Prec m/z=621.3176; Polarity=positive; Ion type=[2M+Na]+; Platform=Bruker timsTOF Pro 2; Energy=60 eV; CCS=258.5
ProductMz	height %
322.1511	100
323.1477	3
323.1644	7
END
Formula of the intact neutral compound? C17H21N3O2.
